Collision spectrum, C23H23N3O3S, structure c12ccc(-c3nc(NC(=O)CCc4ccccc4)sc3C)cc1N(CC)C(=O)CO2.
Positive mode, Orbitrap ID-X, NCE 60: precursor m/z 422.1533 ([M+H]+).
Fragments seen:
Ion m/z,rel. int.
290.0966,100
263.0852,2
262.0651,27
248.0750,6
234.0701,2
233.0519,5
231.1134,3
220.0435,3
217.0431,3
215.0943,2
163.0214,2
105.0696,12
91.0540,3
